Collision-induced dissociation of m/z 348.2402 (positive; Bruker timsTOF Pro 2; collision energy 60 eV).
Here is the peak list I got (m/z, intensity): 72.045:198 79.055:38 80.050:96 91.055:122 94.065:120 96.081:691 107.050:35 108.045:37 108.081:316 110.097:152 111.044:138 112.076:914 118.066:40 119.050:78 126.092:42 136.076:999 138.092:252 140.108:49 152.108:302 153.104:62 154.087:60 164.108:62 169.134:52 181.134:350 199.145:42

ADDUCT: [M+H]+
NEUTRAL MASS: 347.2321
PRECURSOR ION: C18H30N5O2+
FRAGMENTS: 181.134 C10H17N2O+, 152.108 C9H14NO+, 138.092 C8H12NO+, 136.076 C8H10NO+, 112.076 C6H10NO+, 108.081 C7H10N+, 96.081 C6H10N+, 72.045 C3H6NO+
FORMULA: C18H29N5O2
RDBE: 7
GROUPS: amide, alcohol, tertiary amine, piperidine
SMILES: CN(C)C(=O)CC1(O)CCCN(Cc2nnc(C3CC3)n2C2CC2)C1
